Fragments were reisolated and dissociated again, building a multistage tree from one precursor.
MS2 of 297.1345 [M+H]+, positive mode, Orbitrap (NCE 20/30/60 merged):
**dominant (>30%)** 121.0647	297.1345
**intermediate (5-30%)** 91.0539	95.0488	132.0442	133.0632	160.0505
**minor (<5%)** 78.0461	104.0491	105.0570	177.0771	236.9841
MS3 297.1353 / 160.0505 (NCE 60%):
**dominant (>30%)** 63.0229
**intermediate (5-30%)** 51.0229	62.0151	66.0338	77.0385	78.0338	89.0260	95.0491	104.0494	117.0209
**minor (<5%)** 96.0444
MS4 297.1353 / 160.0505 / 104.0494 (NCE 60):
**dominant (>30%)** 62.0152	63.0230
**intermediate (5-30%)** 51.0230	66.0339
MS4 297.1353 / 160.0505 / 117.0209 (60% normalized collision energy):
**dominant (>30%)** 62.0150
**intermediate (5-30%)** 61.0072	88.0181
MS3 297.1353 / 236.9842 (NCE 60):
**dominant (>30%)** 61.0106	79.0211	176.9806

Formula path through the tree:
C16H17N4O2+, minus C8H11NO gives C8H6N3O+, minus CN2O gives C7H6N+
C16H17N4O2+, minus C8H11NO gives C8H6N3O+, minus CH3N2 gives C7H3NO+
formula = C16H16N4O2
class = Organoheterocyclic compounds > Benzotriazoles
smiles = c1cc2c(cc1C(=O)NCc1ccc(OC)cc1)nnn2C
name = N-[(4-METHOXYPHENYL)METHYL]-1-METHYL-1H-1,2,3-BENZOTRIAZOLE-5-CARBOXAMIDE
